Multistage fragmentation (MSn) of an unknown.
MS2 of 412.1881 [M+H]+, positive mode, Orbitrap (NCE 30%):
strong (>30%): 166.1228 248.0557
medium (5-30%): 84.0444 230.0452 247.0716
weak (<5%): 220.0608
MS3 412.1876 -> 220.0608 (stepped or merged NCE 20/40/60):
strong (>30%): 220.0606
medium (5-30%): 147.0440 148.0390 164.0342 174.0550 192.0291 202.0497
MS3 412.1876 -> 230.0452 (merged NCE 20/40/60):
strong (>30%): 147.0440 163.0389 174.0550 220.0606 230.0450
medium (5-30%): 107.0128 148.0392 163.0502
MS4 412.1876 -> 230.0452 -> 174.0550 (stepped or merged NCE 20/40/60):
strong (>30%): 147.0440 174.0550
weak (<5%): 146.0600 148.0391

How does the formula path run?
C22H26N3O5+ -(C10H18N2O)-> C12H8NO4+ -(C2O2)-> C10H8NO2+
Question: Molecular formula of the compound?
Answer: C22H25N3O5
Question: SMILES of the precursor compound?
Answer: O=C(NC1CC(=O)N(C2CCCCC2)C1)c1ncoc1-c1ccc2c(c1)OCCO2
